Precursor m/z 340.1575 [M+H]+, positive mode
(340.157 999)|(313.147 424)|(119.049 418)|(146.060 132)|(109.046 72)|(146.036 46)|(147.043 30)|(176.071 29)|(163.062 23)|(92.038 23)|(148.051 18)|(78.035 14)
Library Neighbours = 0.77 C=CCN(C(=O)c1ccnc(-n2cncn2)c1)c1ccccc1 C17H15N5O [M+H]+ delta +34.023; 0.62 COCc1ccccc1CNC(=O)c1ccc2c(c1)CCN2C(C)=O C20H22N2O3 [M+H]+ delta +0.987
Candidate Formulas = C15H27F2NOS2 (0.0 ppm), C18H18FN5O (+2.0 ppm), C7H21ClF3N9O (-2.2 ppm), C16H23FN3O2P (-2.9 ppm); 43 CHNOPSFCl formulas within 10 ppm
Formula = C18H18FN5O
Fragments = 109.046 C7H6F+
Groups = amide; benzene ring; pyridine; aryl fluoride
Smiles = CC(C)(CNC(=O)c1ccc(-n2cncn2)nc1)c1cccc(F)c1
Instrument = Bruker timsTOF Pro 2
Collision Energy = 20/40/60 eV combined
Ccs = 192.5
